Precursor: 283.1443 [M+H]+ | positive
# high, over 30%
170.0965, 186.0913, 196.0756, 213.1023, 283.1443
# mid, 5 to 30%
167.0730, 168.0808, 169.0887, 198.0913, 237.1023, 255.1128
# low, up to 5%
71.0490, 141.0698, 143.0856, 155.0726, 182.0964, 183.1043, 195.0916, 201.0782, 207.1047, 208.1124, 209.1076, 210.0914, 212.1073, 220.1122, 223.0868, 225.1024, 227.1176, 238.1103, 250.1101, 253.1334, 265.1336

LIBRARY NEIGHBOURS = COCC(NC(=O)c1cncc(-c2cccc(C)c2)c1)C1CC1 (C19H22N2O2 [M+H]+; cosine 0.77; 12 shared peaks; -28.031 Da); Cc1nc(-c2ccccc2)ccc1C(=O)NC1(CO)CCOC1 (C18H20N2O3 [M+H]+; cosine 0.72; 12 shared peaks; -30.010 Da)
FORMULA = C17H18N2O2
FRAGMENTS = 255.1128 C15H15N2O2+, 213.1023 C13H13N2O+, 198.0913 C13H12NO+, 196.0756 C13H10NO+, 170.0965 C12H12N+, 169.0887 C12H11N+, 168.0808 C12H10N+, 167.0730 C12H9N+
SMILES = Cc1cccc(-c2cncc(C(=O)NC3CCOC3)c2)c1
INSTRUMENT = Orbitrap ID-X
COLLISION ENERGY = NCE 45%
